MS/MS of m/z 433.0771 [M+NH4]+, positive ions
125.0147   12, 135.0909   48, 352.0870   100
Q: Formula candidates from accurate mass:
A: C16H18ClN3O4S2 (+1.3 ppm), C14H20ClFNO6PS (+2.7 ppm), C10H19ClN7O3PS2 (+3.8 ppm); 124 CHNOPSFCl formulas within 5 ppm
Q: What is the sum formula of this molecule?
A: C16H18ClN3O4S2
Q: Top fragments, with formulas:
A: 352.0870 C16H19ClN3O2S+; 125.0147 C7H6Cl+
Q: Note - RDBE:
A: 9
Q: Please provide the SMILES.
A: CN1c2ccccc2N(CCNS(=O)(=O)Cc2ccc(Cl)cc2)S1(=O)=O
Q: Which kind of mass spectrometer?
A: Orbitrap ID-X
Q: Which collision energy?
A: NCE 15%
